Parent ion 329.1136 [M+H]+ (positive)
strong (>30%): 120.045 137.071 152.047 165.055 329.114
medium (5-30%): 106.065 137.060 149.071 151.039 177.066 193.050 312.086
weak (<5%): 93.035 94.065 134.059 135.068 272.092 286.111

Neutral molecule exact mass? 328.1059
Molecular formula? C17H16N2O5
Fragment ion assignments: 312.086 C17H14NO5+, 177.066 C9H9N2O2+, 165.055 C9H9O3+, 152.047 C8H8O3+, 151.039 C8H7O3+, 137.071 C7H9N2O+, 120.045 C7H6NO+, 106.065 C7H8N+
SMILES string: NC(=O)c1ccc(NC(=O)COc2ccc3c(c2)OCCO3)cc1
Exam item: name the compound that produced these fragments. 4-[2-(2,3-dihydro-1,4-benzodioxin-6-yloxy)acetamido]benzamide
MS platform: Bruker timsTOF Pro 2
CE: 20 eV
CCS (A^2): 190.5
